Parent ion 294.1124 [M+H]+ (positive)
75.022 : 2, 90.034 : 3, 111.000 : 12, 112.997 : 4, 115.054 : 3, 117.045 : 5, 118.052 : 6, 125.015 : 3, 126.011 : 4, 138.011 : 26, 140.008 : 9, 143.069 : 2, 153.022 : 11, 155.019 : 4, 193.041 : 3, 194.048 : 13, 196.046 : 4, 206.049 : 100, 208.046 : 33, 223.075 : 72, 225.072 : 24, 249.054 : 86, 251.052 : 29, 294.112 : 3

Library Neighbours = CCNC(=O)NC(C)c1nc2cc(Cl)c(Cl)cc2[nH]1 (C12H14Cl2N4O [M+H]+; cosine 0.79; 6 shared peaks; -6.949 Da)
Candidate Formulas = C13H16ClN5O (+2.7 ppm), C12H20ClNO5 (+7.2 ppm), C9H20N5O2PS (-8.2 ppm); 33 CHNOPSFCl formulas within 10 ppm
Formula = C13H16ClN5O
Fragments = 249.054 C11H10ClN4O+; 223.075 C10H12ClN4+; 206.049 C10H9ClN3+; 194.048 C9H9ClN3+; 111.000 C6H4Cl+
Smiles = CCNC(=O)NCCc1nc(-c2ccc(Cl)cc2)n[nH]1
Name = 1-{2-[3-(4-chlorophenyl)-1H-1,2,4-triazol-5-yl]ethyl}-3-ethylurea
Instrument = Bruker timsTOF Pro 2
Collision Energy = 20/40/60 eV combined
Ccs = 169.5
